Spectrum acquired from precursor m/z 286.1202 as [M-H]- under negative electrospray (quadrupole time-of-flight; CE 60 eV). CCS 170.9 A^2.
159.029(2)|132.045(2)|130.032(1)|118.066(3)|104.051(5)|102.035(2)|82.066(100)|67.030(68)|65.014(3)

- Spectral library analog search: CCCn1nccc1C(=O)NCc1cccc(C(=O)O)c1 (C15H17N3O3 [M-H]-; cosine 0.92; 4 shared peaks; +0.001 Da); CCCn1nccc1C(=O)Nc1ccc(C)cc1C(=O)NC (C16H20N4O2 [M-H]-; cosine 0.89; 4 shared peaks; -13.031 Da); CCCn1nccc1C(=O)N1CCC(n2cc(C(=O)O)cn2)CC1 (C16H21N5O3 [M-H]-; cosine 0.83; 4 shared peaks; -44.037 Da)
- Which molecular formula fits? C15H17N3O3
- Parent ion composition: C15H16N3O3-
- Fragment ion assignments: 104.051 C7H6N-, 67.030 C3H3N2-, 65.014 C3HN2-
- Canonical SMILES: CCCn1nccc1C(=O)Nc1ccc(CC(=O)O)cc1
